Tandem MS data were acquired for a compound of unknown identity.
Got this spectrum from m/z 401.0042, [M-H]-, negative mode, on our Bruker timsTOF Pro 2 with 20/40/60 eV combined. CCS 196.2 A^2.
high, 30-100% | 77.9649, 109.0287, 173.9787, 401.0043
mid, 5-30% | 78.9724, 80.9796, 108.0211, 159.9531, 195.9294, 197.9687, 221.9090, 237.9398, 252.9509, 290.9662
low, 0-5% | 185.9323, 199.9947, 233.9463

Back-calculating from [M-H]-, 401.0042 + 1.0073 yields a neutral mass of 402.0115 Da.
Formula: C15H15ClN2O5S2, +1.0 ppm, RDBE 9 (one of 268 candidates at 10 ppm).
Key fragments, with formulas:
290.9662 C9H8ClN2O3S2-, loss of C6H6O2
252.9509 C6H6ClN2O3S2-, loss of C9H8O2
237.9398 C6H5ClNO3S2-, loss of C9H9NO2
221.9090 C5HClNO3S2-, loss of C10H13NO2
173.9787 C6H5ClNOS-, loss of C9H9NO4S
159.9531 C4H2NO2S2-, loss of C11H12ClNO3
109.0287 C6H5O2-, loss of C9H9ClN2O3S2
80.9796 C4HS-, loss of C11H13ClN2O5S
77.9649 NO2S-, loss of C15H14ClNO3S
Substructure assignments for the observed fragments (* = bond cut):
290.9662 *CC(*)CN(C)C(=O)c1cc(Cl)sc1S(N)(=O)=O
252.9509 *N(C)C(=O)c1cc(Cl)sc1S(N)(=O)=O
237.9398 *N(C)C(=O)c1cc(Cl)sc1S(*)(=O)=O
221.9090 *C(=O)c1cc(Cl)sc1S(N)(=O)=O
Identification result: 5-chloro-N-[(2,3-dihydro-1,4-benzodioxin-2-yl)methyl]-N-methyl-2-sulfamoylthiophene-3-carboxamide (C15H15ClN2O5S2) with SMILES CN(CC1COc2ccccc2O1)C(=O)c1cc(Cl)sc1S(N)(=O)=O.
